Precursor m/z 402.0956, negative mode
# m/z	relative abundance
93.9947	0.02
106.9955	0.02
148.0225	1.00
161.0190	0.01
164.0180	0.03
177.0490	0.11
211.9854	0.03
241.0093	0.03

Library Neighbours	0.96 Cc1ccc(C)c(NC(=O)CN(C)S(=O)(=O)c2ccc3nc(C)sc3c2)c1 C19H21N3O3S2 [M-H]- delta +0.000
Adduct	[M-H]-
Neutral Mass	403.1024
Formula	C19H21N3O3S2
Groups	amide; sulfonamide; benzene ring; thiazole
Smiles	CCc1ccccc1NC(=O)CN(C)S(=O)(=O)c1ccc2nc(C)sc2c1
Instrument	Bruker timsTOF Pro 2
Collision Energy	60 eV
Ccs	202.0
